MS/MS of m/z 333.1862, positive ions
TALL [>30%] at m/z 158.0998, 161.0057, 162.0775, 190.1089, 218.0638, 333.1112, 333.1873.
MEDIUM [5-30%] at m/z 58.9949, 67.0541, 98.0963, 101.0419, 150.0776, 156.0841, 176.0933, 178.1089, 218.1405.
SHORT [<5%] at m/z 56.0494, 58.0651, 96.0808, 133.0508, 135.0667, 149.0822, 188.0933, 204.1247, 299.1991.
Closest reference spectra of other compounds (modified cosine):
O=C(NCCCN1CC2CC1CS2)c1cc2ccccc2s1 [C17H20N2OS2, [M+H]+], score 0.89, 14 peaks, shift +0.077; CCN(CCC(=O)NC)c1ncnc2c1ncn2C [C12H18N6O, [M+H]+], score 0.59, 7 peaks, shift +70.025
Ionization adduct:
[M+H]+
Proposed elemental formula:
C16H24N6S
Structure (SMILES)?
Cn1cnc2c(N3CCCN(C4CCSCC4)CC3)ncnc21
Instrument:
Orbitrap ID-X
Energy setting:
merged NCE 20/30/60
